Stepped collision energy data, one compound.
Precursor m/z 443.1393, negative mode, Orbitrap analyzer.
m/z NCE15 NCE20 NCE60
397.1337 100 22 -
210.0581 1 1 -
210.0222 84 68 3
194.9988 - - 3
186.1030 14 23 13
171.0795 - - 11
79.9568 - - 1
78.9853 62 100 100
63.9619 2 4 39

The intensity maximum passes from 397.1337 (C20H21N4O3S-) at low energy to 78.9853 (CH3O2S-) at high energy.
Adduct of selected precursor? [M+HCOO]-. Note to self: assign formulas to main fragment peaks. 397.1337 C20H21N4O3S-, 210.0222 C9H8NO3S-, 186.1030 C11H12N3-, 78.9853 CH3O2S-, 63.9619 O2S-. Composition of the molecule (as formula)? C20H22N4O3S. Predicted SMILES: O=S(C)(=O)Cc1ccc(NC(=O)Nc2c(-c3ccccc3)c(C)nn2C)cc1. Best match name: 3-(1,3-dimethyl-4-phenyl-1H-pyrazol-5-yl)-1-[4-(methanesulfonylmethyl)phenyl]urea.
